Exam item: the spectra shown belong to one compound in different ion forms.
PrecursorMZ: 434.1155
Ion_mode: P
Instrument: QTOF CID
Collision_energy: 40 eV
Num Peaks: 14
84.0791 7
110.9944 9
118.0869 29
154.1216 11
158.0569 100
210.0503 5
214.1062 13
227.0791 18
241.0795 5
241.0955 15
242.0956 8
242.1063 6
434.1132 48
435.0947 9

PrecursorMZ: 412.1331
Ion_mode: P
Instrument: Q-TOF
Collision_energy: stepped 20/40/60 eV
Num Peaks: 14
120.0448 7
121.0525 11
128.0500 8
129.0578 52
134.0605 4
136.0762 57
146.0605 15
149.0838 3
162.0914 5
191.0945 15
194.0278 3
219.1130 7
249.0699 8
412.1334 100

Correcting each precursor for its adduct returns 411.1263 from 434.1155 as [M+Na]+, 411.1258 from 412.1331 as [M+H]+.
Q: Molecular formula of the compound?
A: C21H21N3O4S
Q: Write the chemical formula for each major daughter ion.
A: from the [M+H]+ precursor, 191.0945 C11H13NO2+, 146.0605 C9H8NO+, 136.0762 C8H10NO+, 129.0578 C9H7N+, 121.0525 C7H7NO+
Q: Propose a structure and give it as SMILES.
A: COc1ccccc1N1CCC(N(C)S(=O)(=O)c2cccc3cnccc23)C1=O
